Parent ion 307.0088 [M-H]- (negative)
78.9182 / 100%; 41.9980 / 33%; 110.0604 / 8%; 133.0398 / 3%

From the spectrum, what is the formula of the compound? C13H13BrN2O2. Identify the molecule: 2-bromo-N'-(3-oxo-1-cyclohexen-1-yl)benzohydrazide. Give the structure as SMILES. O=C1C=C(NNC(=O)c2ccccc2Br)CCC1. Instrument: Orbitrap ID-X. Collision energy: NCE 60.
